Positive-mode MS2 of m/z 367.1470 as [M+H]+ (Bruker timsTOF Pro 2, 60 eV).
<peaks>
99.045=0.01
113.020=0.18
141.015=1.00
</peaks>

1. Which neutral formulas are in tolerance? C18H20F2N2O4 (+1.7 ppm), C19H27O3PS (-5.8 ppm), C8H19ClF4N10 (-5.9 ppm), C9H24ClFN6O6 (-8.9 ppm); 95 CHNOPSFCl formulas within 10 ppm
2. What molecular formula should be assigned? C18H20F2N2O4
3. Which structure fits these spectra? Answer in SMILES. O=C(O)C1(CNC(=O)C2CCN(C(=O)c3ccc(F)cc3F)CC2)CC1
